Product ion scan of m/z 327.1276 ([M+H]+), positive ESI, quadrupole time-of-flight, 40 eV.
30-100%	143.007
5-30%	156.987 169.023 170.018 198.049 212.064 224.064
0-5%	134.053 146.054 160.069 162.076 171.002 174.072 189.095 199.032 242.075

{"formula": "C16H20ClFN2O2", "smiles": "C=CCNC(=O)C(C)NC1CCOC1c1ccc(Cl)c(F)c1", "name": "2-{[2-(4-chloro-3-fluorophenyl)oxolan-3-yl]amino}-N-(prop-2-en-1-yl)propanamide"}
